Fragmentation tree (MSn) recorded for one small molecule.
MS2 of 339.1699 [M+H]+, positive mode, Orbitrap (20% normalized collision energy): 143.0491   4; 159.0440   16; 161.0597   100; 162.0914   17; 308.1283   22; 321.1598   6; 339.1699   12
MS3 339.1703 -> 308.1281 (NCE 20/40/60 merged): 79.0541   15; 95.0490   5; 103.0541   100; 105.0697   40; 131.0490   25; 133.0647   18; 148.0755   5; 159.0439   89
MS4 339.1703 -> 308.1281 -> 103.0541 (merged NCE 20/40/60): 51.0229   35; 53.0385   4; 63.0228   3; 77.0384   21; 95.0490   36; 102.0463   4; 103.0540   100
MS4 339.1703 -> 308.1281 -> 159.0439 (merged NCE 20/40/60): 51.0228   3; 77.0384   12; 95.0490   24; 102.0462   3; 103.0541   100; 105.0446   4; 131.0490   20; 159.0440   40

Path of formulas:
C20H23N2O3+ -(CH5N)-> C19H18NO3+ -(C11H11NO3)-> C8H7+
C20H23N2O3+ -(CH5N)-> C19H18NO3+ -(C9H11NO)-> C10H7O2+
{"formula": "C20H22N2O3", "smiles": "CNC(=O)c1cccc(CCNC(=O)c2cccc3c2CCOC3)c1"}
